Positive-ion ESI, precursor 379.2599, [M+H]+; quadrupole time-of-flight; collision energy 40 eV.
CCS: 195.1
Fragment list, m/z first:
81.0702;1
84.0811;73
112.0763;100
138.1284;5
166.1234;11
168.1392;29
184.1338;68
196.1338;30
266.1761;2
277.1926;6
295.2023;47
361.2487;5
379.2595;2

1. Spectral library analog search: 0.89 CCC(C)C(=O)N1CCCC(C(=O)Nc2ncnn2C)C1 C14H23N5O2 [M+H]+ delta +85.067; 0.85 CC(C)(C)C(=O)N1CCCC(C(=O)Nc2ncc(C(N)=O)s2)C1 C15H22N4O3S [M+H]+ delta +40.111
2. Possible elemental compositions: C21H34N2O4 (+2.0 ppm), C19H31FN6O (-4.5 ppm), C21H35ClN4 (-6.3 ppm); 28 CHNOPSFCl formulas within 10 ppm
3. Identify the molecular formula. C21H34N2O4
4. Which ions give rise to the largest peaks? 295.2023 C16H27N2O3+, 277.1926 C16H25N2O2+, 196.1338 C11H18NO2+, 184.1338 C10H18NO2+, 168.1392 C10H18NO+, 166.1234 C10H16NO+, 112.0763 C6H10NO+, 84.0811 C5H10N+
5. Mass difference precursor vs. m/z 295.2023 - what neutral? C5H8O
6. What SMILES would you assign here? CCC(C)C(=O)N1CCCC(C(=O)N2CCC(C(=O)O)C3CCCCC32)C1
